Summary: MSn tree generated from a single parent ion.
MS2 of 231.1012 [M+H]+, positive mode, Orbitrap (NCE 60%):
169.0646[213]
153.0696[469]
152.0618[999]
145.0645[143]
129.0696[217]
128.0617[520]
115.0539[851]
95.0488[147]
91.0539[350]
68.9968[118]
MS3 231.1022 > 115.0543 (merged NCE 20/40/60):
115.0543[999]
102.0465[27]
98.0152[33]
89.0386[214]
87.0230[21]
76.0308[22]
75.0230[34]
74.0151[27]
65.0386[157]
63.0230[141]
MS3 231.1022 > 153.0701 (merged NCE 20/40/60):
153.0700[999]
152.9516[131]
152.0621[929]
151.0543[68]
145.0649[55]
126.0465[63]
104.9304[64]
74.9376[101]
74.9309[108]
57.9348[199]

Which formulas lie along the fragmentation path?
C14H15O3+ -(C5H8O3)-> C9H7+
C14H15O3+ -(C2H6O3)-> C12H9+
formula: C14H14O3
np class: Shikimates and Phenylpropanoids / Styrylpyrones
smiles: COC1=CC(=O)OC(C=Cc2ccccc2)C1
name: Kawain
